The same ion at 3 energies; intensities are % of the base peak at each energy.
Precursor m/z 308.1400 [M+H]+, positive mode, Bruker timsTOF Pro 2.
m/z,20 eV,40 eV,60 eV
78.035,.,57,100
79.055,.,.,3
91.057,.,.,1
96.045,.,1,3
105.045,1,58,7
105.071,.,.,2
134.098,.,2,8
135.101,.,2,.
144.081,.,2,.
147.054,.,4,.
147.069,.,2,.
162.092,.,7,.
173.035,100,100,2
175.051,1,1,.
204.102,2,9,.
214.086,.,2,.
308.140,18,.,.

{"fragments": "173.035 C9H5N2O2+", "formula": "C18H17N3O2", "smiles": "Cc1cc(C)cc(N(C)C(=O)c2cnc3ccccn3c2=O)c1"}
